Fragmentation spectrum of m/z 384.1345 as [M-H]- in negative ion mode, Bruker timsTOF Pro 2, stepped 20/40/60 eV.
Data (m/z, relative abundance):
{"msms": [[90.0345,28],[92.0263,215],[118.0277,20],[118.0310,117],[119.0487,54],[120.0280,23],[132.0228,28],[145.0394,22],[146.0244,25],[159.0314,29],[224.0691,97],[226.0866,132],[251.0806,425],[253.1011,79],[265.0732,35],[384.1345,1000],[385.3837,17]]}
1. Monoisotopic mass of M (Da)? 385.1426
2. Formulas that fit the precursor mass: C23H19N3O3 (-2.2 ppm), C15H20FN5O6 (+5.2 ppm), C19H25ClFNO4 (-10.0 ppm); 108 CHNOPSFCl formulas within 10 ppm
3. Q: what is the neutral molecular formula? C23H19N3O3
4. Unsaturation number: 16
5. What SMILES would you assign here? O=C(NCc1ccccc1)c1cccc(OCc2nnc(-c3ccccc3)o2)c1
